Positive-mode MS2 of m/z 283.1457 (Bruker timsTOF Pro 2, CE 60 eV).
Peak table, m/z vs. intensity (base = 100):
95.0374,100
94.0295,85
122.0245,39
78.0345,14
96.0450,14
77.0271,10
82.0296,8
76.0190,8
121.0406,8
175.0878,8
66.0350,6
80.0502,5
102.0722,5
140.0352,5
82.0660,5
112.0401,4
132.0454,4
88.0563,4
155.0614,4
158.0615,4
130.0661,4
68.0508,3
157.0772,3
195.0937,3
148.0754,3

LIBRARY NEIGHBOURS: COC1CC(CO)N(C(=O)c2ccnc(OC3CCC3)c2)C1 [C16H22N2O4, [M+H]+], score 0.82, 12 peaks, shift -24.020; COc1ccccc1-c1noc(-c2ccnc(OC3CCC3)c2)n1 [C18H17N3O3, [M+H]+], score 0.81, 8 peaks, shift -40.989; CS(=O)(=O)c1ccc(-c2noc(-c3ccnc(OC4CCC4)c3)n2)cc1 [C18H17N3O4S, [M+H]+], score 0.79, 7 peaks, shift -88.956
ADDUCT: [M+H]+
CANDIDATE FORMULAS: C14H19FN2O3 (+1.6 ppm), C11H20F2N2O4 (-2.4 ppm), C10H18N8S (+3.2 ppm), C14H22ClF3 (+7.8 ppm), C12H19ClN6 (+8.7 ppm); 23 CHNOPSFCl formulas within 10 ppm
FORMULA: C14H19FN2O3
FRAGMENTS: 132.0454 C5H7FNO2+; 102.0722 C5H9FN+; 82.0660 C5H8N+
SMILES: CC(C)Oc1cc(C(=O)N2CC(F)CC2CO)ccn1
